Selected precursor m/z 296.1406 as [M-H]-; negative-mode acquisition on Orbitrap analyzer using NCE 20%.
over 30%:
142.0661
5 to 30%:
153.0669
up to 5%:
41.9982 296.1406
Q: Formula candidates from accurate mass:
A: C9H21ClFN7O (-0.5 ppm), C17H19N3O2 (+0.5 ppm), C11H25Cl2N5 (-2.8 ppm), C12H20ClN7 (+3.4 ppm); 11 CHNOPSFCl formulas within 5 ppm
Q: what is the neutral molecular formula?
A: C17H19N3O2
Q: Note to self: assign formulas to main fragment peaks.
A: 153.0669 C7H9N2O2-, 142.0661 C10H8N-
Q: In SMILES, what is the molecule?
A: O=C(NCC(=O)N1CCCC1)Nc1ccc2ccccc2c1
